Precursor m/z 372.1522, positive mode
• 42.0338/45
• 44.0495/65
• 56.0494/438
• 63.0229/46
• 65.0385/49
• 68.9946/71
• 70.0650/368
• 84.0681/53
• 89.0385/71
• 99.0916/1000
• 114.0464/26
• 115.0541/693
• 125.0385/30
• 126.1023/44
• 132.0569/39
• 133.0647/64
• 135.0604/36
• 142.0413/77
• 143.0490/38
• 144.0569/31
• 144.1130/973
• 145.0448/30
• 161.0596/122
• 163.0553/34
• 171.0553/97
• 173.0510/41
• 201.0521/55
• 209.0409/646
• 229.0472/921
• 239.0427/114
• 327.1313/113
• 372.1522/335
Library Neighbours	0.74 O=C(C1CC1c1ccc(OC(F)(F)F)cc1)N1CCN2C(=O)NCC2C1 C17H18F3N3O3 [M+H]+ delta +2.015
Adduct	[M+H]+
Neutral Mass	371.1457
Candidate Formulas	C11H22FN5O8 (-0.9 ppm), C13H27FN3O4PS (+1.4 ppm), C17H20F3N3O3 (-2.0 ppm), C10H26ClN9S2 (+2.2 ppm); 43 CHNOPSFCl formulas within 5 ppm
Formula	C17H20F3N3O3
Fragments	229.0472 C11H8F3O2+; 144.1130 C6H14N3O+; 99.0916 C5H11N2+
Rdbe	8
Smiles	NC(=O)CN1CCN(C(=O)C2CC2c2ccc(OC(F)(F)F)cc2)CC1
Instrument	Orbitrap ID-X, MSn scans merged into one pseudo-MS2
Collision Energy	stepped or merged NCE 20/30/40/60
